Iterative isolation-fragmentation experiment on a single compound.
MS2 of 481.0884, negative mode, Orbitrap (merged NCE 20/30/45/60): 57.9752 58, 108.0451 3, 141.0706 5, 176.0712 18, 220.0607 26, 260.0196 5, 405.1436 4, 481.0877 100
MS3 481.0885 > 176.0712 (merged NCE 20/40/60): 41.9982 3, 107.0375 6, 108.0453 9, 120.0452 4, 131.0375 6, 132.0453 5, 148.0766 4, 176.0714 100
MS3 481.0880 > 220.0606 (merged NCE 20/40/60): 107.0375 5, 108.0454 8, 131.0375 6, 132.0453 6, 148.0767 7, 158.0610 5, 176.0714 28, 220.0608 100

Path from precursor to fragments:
C24H21N2O5S2- -(C14H11NO3S2)-> C10H10NO2-
C24H21N2O5S2- -(C13H11NOS2)-> C11H10NO4-
Adduct: [M-H]-
Formula: C24H22N2O5S2
Smiles: CC(=Cc1ccccc1)C=C1SC(=S)N(CCCC(=O)Nc2ccc(C(=O)O)c(O)c2)C1=O
